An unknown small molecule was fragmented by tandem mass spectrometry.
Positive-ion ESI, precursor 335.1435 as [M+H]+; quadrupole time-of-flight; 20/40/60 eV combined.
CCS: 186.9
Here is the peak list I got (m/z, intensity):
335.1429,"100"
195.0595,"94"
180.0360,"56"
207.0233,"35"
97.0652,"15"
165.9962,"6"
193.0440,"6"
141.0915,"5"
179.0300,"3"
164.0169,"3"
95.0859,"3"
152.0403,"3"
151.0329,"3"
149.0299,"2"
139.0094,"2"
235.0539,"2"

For [M+H]+ the neutral molecule weighs 335.1435 - 1.0073 = 334.1362.
Candidate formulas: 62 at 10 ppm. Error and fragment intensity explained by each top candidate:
C8H24FN6O3PS +3.0 ppm, 95%
C17H22N2O3S +3.3 ppm, 99%
C12H23ClN6OS +5.9 ppm, 94%
Chosen: C17H22N2O3S. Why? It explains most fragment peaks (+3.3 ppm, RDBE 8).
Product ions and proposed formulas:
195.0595 C9H11N2OS+, loss of C8H12O2
193.0440 C9H9N2OS+, loss of C8H14O2
180.0360 C8H8N2OS+, loss of C9H15O2
179.0300 C8H7N2OS+, loss of C9H16O2
141.0915 C8H13O2+, loss of C9H10N2OS
97.0652 C6H9O+, loss of C11H14N2O2S
Fragment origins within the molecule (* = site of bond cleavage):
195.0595 *Nc1cc2sc(C)nc2cc1OC
193.0440 *Nc1cc2sc(C)nc2cc1OC
141.0915 *C(=O)CCC1CCCOC1
97.0652 *CC1CCCOC1
Annotated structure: N-(5-methoxy-2-methyl-1,3-benzothiazol-6-yl)-3-(oxan-3-yl)propanamide (C17H22N2O3S), COc1cc2nc(C)sc2cc1NC(=O)CCC1CCCOC1
